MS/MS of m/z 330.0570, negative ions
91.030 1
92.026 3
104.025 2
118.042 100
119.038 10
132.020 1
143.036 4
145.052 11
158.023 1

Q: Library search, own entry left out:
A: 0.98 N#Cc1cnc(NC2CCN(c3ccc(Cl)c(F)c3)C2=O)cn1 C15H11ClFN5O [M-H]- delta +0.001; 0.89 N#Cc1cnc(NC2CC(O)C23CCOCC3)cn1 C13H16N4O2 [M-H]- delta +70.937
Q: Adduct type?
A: [M-H]-
Q: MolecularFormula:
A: C15H11ClFN5O
Q: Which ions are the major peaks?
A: 145.052 C7H5N4-; 143.036 C7H3N4-; 118.042 C6H4N3-
Q: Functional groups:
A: lactam, nitrile, benzene ring, aryl fluoride, aryl chloride
Q: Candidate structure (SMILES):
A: N#Cc1cnc(NC2CCN(c3ccc(F)c(Cl)c3)C2=O)cn1
Q: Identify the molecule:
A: 5-{[1-(3-chloro-4-fluorophenyl)-2-oxopyrrolidin-3-yl]amino}pyrazine-2-carbonitrile
Q: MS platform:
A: Bruker timsTOF Pro 2
Q: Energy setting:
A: 60 eV
Q: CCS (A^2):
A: 177.0
